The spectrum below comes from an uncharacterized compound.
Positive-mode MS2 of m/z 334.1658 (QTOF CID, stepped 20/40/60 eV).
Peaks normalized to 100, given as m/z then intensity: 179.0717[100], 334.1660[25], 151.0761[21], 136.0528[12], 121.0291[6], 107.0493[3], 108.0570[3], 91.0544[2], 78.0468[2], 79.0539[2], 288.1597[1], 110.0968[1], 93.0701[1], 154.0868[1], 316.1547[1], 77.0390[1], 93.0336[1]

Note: [M+H]+ assumed; M = 334.1658 - 1.0073 = 333.1585 Da.
Even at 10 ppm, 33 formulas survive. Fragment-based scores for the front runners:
C11H23N7O3S +0.6 ppm, 100%
C18H23NO5 +2.7 ppm, 100%
C12H24N5O4P +5.8 ppm, 100%
Rather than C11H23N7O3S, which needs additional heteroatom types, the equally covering C18H23NO5 is selected (+2.7 ppm, RDBE 8).
The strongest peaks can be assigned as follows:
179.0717 C10H11O3+, loss of C8H13NO2
151.0761 C9H11O2+, loss of C9H13NO3
136.0528 C8H8O2+, loss of C10H16NO3
121.0291 C7H5O2+, loss of C11H19NO3
Record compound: (3aS,6aR)-2-(4,5-dimethoxy-2-methylbenzoyl)-octahydrocyclopenta[c]pyrrole-3a-carboxylic acid [C18H23NO5] COc1cc(C(=O)N2CC3CCCC3(C(=O)O)C2)c(C)cc1OC
Be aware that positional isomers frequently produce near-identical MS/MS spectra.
